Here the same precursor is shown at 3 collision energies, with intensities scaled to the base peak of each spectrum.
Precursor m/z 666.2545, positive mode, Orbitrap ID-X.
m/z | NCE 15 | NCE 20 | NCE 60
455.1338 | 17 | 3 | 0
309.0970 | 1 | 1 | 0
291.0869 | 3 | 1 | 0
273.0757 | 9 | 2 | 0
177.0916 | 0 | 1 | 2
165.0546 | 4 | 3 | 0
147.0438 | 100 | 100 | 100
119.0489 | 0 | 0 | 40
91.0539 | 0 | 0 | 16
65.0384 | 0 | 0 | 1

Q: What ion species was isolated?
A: [M+NH4]+
Q: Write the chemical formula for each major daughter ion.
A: 455.1338 C24H23O9+, 147.0438 C9H7O2+, 119.0489 C8H7O+, 91.0539 C7H7+
Q: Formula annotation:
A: C35H36O12
Q: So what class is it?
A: Cinnamic acids and derivatives / Hydroxycinnamic acids and derivatives
Q: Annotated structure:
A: CC1CC(OC2OC(COC(=O)C=Cc3ccc(O)cc3)C(OC(=O)C=Cc3ccc(O)cc3)C(O)C2O)Cc2cc(O)cc(O)c21
Q: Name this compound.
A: feroxin B
